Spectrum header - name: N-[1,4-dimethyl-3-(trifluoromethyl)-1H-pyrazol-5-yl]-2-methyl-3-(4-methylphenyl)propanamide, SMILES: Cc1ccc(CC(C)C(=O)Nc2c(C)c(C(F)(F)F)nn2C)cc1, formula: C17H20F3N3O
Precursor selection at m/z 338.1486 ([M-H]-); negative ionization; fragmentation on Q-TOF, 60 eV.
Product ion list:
# Small peaks (below 5%)
68.997 [CF3-] 124.031 136.030 [C6H3FN3-] 144.038 [C5H4F2N3-] 164.084 [C8H10N3O-] 170.017 [C6H2F2N3O-]
# Mid-size peaks (5-30%)
97.041 143.030 156.039 178.059 [C6H7F3N3-] 190.024 [C6H3F3N3O-] 214.060 [C9H7F3N3-] 232.070 [C9H9F3N3O-]
# Big peaks (above 30% of base peak)
163.037 176.044 [C6H5F3N3-]
CCS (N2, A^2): 180.4
